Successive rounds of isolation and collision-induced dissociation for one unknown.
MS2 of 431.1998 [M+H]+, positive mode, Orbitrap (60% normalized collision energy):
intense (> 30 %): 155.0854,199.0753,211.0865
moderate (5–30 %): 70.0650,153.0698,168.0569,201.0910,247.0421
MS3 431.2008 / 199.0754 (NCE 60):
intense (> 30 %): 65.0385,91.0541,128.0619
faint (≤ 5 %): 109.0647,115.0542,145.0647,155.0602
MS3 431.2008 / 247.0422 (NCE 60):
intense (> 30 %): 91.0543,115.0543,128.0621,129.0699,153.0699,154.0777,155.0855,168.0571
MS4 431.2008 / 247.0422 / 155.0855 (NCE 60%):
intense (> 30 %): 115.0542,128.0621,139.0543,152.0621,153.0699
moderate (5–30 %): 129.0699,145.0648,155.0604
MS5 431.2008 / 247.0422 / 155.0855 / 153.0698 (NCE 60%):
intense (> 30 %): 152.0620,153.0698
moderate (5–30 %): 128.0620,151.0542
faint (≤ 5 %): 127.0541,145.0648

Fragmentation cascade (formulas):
C23H31N2O4S+, minus C10H20N2O gives C13H11O3S+, minus CO3S gives C12H11+, minus H2 gives C12H9+
Anyone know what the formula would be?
C23H30N2O4S
Structure, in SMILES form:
COC1CCN(C2CCN(S(=O)(=O)c3ccc(Oc4cccc(C)c4)cc3)CC2)C1
